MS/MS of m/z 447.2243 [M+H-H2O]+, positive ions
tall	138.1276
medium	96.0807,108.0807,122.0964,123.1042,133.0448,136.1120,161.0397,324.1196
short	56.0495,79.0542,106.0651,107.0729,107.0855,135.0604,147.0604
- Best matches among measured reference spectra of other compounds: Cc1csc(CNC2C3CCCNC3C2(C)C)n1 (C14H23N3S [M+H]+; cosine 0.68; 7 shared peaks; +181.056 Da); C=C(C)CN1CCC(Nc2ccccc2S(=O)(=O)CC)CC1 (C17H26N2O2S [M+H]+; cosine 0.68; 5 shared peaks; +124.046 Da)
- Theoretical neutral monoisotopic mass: 464.2275
- Candidate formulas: C28H30F2N2O2 (+0.1 ppm), C13H34FN8O7P (+0.8 ppm), C25H34ClF5 (+1.4 ppm), C14H35F2N8O3PS (+3.7 ppm), C22H41Cl2F3S (+3.8 ppm); 94 CHNOPSFCl formulas within 5 ppm
- Proposed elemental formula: C28H30F2N2O2
- Resolved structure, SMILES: CC1(C)C=C(CN2CC(=Cc3ccc(F)cc3)C(=O)C(=Cc3ccc(F)cc3)C2)C(C)(C)N1O
- MS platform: Orbitrap ID-X, MSn scans merged into one pseudo-MS2
- CE: stepped or merged NCE 20/30/40/60
